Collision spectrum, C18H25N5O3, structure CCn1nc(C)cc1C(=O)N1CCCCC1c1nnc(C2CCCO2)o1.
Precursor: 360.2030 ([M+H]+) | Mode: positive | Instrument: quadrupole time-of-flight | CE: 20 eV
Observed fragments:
Tall	137.072 [C7H9N2O+], 220.145 [C12H18N3O+], 360.204 [C18H26N5O3+]
Medium	277.130
Short	109.041 [C5H5N2O+]
Ion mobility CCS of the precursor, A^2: 190.2
